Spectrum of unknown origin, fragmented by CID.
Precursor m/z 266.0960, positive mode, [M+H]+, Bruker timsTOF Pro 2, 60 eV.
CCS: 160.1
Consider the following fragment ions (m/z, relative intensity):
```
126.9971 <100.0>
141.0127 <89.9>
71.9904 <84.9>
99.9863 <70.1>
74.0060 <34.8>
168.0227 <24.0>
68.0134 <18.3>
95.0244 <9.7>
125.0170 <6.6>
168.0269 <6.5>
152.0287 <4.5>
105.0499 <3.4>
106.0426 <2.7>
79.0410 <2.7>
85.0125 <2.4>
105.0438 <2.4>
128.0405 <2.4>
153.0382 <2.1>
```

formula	C12H15N3O2S
smiles	Cc1nsc2ncn(CCOCC3CC3)c(=O)c12
